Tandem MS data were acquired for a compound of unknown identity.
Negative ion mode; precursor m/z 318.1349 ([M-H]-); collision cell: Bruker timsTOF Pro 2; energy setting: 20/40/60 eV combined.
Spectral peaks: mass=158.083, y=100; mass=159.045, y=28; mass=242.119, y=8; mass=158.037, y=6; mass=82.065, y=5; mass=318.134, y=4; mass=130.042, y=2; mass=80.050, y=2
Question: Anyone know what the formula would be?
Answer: C17H21NO5
Question: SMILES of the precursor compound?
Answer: COCC1(C(=O)O)CCCN1C(=O)Cc1ccc2c(c1)CCO2
